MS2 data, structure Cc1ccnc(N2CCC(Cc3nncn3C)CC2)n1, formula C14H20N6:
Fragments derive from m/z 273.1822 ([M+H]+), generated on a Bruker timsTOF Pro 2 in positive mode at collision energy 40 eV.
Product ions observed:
97.0641, 0.14 C4H7N3+; 98.0716, 0.08 C4H8N3+; 110.0717, 0.50 C5H8N3+; 122.0717, 0.16 C6H8N3+; 134.0714, 0.06 C7H8N3+; 136.0874, 0.17 C7H10N3+; 148.0872, 0.06 C8H10N3+; 149.0945, 0.06 C8H11N3+; 152.1193, 0.03 C8H14N3+; 162.1023, 0.03 C9H12N3+; 164.1185, 1.00 C9H14N3+; 174.1031, 0.24 C10H12N3+; 176.1187, 0.03 C10H14N3+; 273.1829, 0.08 C14H21N6+
CCS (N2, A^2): 159.1
